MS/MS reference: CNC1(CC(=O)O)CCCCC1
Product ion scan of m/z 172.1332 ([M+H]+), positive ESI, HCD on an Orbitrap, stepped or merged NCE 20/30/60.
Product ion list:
53.0383 4
55.0540 9
67.0539 26
79.0539 28
81.0695 73
93.0696 4
95.0852 32
105.0696 5
112.0755 5
112.1118 11
123.0802 15
126.0911 5
141.0909 9
172.1332 100
